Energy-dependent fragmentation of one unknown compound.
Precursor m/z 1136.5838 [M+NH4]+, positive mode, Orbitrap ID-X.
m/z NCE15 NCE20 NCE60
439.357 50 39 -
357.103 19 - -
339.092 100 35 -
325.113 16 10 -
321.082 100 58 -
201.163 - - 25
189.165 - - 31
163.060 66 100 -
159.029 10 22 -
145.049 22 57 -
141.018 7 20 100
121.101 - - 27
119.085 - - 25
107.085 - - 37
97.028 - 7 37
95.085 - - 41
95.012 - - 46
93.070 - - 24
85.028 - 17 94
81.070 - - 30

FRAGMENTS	163.060 C6H11O5+; 159.029 C6H7O5+; 145.049 C6H9O4+; 141.018 C6H5O4+; 97.028 C5H5O2+; 95.012 C5H3O2+; 85.028 C4H5O2+; 81.070 C6H9+
FORMULA	C54H86O24
SMILES	CC1(C)CCC2(C(=O)OC3OC(CO)C(O)C(O)C3O)CCC3(C)C(=CCC4C5(C)CCC(OC6OC(C(=O)O)C(OC7OC(CO)C(O)C(O)C7O)C(OC7OC(CO)C(O)C(O)C7O)C6O)C(C)(C)C5CCC43C)C2C1
